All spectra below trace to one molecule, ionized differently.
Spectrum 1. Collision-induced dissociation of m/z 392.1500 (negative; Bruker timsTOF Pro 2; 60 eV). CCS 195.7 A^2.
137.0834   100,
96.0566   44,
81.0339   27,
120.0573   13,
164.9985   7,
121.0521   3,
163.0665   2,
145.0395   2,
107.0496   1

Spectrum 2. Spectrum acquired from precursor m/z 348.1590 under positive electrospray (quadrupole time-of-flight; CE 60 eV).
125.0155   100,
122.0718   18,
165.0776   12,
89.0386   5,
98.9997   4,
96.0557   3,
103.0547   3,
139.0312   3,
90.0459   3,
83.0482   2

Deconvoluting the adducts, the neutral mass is 347.1518 from 392.1500 as [M+HCOO]-, 347.1517 from 348.1590 as [M+H]+.
Question: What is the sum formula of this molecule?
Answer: C17H22ClN5O
Question: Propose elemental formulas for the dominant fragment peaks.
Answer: from the [M+H]+ precursor, 165.0776 C7H9N4O+, 125.0155 C7H6Cl+, 122.0718 C6H8N3+, 96.0557 C4H6N3+, 89.0386 C7H5+
Question: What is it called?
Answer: 1-[1-(2-chlorophenyl)-2-methylpropyl]-3-{5H,6H,7H,8H-[1,2,4]triazolo[1,5-a]pyridin-6-yl}urea
Question: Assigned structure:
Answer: CC(C)C(NC(=O)NC1CCc2ncnn2C1)c1ccccc1Cl
